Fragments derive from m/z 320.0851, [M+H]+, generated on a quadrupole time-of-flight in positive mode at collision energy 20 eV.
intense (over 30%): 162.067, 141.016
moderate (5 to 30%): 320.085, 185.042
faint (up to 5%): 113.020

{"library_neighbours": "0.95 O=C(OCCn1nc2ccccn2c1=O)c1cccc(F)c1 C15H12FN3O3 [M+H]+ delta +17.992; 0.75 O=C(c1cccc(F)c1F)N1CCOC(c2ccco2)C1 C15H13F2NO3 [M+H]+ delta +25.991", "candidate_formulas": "C16H15FNO3P (+1.5 ppm), C15H11F2N3O3 (+3.1 ppm), C12H15F2N3O3S (-7.5 ppm), C10H9F4N7O (-8.3 ppm), C14H19ClFNO2S (-9.7 ppm); 67 CHNOPSFCl formulas within 10 ppm", "formula": "C15H11F2N3O3", "fragments": "185.042 C9H7F2O2+; 162.067 C8H8N3O+; 141.016 C7H3F2O+", "groups": "ester, benzene ring, pyridine, aryl fluoride", "smiles": "O=C(OCCn1nc2ccccn2c1=O)c1ccc(F)c(F)c1"}
